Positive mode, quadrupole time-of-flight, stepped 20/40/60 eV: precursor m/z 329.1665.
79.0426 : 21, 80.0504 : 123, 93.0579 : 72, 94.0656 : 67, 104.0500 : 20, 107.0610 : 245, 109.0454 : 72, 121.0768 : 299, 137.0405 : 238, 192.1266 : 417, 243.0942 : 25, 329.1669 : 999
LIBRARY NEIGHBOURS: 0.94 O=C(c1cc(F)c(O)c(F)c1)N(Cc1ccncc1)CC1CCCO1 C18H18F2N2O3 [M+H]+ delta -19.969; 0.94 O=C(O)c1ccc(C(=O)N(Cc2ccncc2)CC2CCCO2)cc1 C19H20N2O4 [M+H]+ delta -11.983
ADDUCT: [M+H]+
CANDIDATE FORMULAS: C19H21FN2O2 (+1.6 ppm), C9H22F2N8OS (-4.0 ppm), C14H24N4O3S (+7.0 ppm); 41 CHNOPSFCl formulas within 10 ppm
FORMULA: C19H21FN2O2
FRAGMENTS: 137.0405 C8H6FO+, 109.0454 C7H6F+, 94.0656 C6H8N+
DIAGNOSTIC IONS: 109.0454 = fluorobenzyl
SMILES: Cc1ccc(C(=O)N(Cc2ccncc2)CC2CCCO2)c(F)c1
